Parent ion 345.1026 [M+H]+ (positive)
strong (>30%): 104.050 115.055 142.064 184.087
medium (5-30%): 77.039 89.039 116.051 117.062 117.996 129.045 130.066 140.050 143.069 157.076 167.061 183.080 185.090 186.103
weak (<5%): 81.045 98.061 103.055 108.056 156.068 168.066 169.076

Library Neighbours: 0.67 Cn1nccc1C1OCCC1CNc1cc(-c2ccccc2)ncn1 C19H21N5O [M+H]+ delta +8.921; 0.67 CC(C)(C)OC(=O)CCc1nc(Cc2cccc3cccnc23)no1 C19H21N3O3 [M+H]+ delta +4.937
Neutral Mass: 344.0943
Formula: C16H16N4O3S
Groups: sulfonamide; benzene ring; pyrimidine
Smiles: c1cccc(-c2nc(NS(=O)(=O)c3c(C)noc3C)ncc2C)c1
Instrument: Bruker timsTOF Pro 2
Collision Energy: 60 eV
